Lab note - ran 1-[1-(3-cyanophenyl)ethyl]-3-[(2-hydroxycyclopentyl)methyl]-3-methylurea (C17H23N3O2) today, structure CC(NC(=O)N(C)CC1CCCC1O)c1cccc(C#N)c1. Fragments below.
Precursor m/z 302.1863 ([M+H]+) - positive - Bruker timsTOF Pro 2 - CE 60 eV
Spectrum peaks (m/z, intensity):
strong (>30%): 77.0384 [C6H5+] 79.0542 [C6H7+] 81.0697 [C6H9+] 103.0542 [C8H7+] 112.1123 [C7H14N+] 130.0653 [C9H8N+]
medium (5-30%): 70.0648 [C4H8N+] 128.0497 [C9H6N+]
weak (<5%): 68.0488 [C4H6N+] 101.0373 [C8H5+] 102.0460 [C8H6+]
CCS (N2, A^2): 172.7
